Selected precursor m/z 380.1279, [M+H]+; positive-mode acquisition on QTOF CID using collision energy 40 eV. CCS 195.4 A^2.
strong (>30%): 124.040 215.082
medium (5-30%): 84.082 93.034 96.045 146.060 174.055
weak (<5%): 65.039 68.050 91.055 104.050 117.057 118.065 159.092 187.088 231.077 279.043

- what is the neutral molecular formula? C17H21N3O5S
- Inferred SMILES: Cc1nc(C)c(C(=O)Nc2ccc(S(=O)(=O)N3CCCC(O)C3)cc2)o1
